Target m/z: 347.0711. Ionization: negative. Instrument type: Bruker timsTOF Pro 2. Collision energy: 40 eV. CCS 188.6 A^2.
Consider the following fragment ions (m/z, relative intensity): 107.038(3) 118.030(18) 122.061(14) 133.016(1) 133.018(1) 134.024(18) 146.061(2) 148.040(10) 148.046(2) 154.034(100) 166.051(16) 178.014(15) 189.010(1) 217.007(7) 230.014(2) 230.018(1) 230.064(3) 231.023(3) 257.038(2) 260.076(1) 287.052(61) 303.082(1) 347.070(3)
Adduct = [M-H]-
Formula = C16H16N2O5S
Groups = carboxylic acid; amide; methoxy; benzene ring; thiazole
Smiles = COc1cc(NC(=O)c2csc(C3CCCO3)n2)ccc1C(=O)O
